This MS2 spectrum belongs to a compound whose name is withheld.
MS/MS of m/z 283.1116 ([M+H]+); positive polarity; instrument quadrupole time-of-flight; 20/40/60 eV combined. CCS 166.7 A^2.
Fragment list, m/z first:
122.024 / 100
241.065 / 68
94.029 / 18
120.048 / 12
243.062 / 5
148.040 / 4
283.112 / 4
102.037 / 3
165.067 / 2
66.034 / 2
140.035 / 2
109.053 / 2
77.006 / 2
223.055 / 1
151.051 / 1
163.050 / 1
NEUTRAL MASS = 282.1038
FORMULA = C13H18N2O3S
GROUPS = amide, pyridine
NAME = 4-[6-(propan-2-yloxy)pyridine-3-carbonyl]-1lambda4-thiomorpholin-1-one
SMILES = CC(C)Oc1ccc(C(=O)N2CCS(=O)CC2)cn1
